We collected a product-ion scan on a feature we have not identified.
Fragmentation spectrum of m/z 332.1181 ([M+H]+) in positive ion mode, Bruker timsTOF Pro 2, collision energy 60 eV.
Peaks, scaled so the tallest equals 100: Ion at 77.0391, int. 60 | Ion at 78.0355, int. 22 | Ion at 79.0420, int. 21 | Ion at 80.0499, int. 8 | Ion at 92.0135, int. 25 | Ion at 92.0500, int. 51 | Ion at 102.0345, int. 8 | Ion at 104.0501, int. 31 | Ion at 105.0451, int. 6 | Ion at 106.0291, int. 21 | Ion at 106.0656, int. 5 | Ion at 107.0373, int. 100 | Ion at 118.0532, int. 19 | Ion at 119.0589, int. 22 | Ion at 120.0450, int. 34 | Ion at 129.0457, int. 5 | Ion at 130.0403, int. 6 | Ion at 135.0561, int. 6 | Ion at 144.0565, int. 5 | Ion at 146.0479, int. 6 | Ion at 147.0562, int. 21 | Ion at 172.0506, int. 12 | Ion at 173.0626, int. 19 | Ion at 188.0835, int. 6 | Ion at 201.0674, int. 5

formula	C15H17N5O2S
smiles	CCCc1noc2nc(CC)cc(C(=O)N(C)c3nncs3)c12
